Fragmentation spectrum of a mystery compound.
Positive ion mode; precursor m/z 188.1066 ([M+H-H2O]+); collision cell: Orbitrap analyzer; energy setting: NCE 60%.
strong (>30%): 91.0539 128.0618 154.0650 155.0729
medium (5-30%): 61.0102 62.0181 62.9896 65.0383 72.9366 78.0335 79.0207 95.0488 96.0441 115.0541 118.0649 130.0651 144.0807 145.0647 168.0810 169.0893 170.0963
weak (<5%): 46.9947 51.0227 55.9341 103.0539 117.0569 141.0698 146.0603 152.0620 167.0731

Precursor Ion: C12H14NO+
Fragments: 170.0963 C12H12N+; 155.0729 C11H9N+; 154.0650 C11H8N+; 145.0647 C10H9O+; 130.0651 C9H8N+; 128.0618 C10H8+; 115.0541 C9H7+; 91.0539 C7H7+
Neutral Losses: H2O (water) to 170.0963
Formula: C12H15NO2
Groups: carboxylic acid, aniline nitrogen, benzene ring, pyrrolidine
Smiles: Cc1ccc(N2CCCC2)c(C(=O)O)c1
